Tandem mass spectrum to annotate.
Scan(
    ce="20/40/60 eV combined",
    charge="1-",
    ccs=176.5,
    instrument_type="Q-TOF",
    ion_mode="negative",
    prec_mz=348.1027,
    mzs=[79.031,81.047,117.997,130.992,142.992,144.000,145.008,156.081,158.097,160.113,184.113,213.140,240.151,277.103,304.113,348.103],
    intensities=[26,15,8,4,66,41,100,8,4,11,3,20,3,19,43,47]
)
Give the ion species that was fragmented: [M-H]-. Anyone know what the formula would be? C16H19N3O4S. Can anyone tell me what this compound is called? 2-{4-[(5,7-dimethyl-1,2,3,4-tetrahydroquinolin-1-yl)sulfonyl]-1H-pyrazol-1-yl}acetic acid. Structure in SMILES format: Cc1cc(C)c2c(c1)N(S(=O)(=O)c1cnn(CC(=O)O)c1)CCC2.
